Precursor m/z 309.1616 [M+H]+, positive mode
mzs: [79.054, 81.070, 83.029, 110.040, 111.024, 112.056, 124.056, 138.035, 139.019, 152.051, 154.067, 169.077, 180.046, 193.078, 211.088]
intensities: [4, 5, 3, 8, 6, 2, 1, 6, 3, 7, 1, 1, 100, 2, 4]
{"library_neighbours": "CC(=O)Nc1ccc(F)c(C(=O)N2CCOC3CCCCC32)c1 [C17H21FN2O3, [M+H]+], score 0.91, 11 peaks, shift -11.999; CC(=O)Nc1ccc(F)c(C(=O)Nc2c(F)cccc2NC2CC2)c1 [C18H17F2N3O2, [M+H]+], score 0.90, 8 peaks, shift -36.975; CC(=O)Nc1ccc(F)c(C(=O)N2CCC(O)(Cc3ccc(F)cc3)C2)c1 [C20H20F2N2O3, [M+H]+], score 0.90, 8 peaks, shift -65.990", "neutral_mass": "308.1536", "formula": "C16H21FN2O3", "precursor_ion": "C16H22FN2O3+", "fragments": "180.046 C9H7FNO2+; 152.051 C8H7FNO+; 110.040 C6H5FN+", "groups": "amide, benzene ring, aryl fluoride", "name": "5-acetamido-2-fluoro-N-methyl-N-[(oxan-2-yl)methyl]benzamide", "smiles": "CC(=O)Nc1ccc(F)c(C(=O)N(C)CC2CCCCO2)c1", "instrument": "Bruker timsTOF Pro 2", "collision_energy": "40 eV", "ccs": "172.1"}
